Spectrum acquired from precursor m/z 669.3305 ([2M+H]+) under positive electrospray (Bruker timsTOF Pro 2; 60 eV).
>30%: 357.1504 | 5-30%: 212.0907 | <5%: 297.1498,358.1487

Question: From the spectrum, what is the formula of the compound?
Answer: C17H20F2N4O
Question: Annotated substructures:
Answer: alcohol, tertiary amine, benzene ring, pyrrolidine, aryl fluoride
Question: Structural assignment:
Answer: OC1CC(c2cc(F)ccc2F)N(Cc2nnc3n2CCCC3)C1
